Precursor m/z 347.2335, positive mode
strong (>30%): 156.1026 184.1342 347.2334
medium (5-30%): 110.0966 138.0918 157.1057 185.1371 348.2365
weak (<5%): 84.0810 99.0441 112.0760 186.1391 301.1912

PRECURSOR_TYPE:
[M+H]+
Candidate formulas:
C17H31FN2O4 (-1.6 ppm), C20H30N2O3 (+1.7 ppm), C15H30F4N2O2 (+5.4 ppm), C17H34N2O3S (-8.1 ppm), C15H28F2N6O (-8.8 ppm); 20 CHNOPSFCl formulas within 10 ppm
Give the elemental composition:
C20H30N2O3
Structure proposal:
CCOC(=O)C1CCN(C(C)C(=O)Nc2ccc(C(C)C)cc2)CC1
Name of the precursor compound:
ethyl 1-(1-{[4-(propan-2-yl)phenyl]carbamoyl}ethyl)piperidine-4-carboxylate
Instrument:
Bruker timsTOF Pro 2
Energy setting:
20/40/60 eV combined
CCS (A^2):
198.6
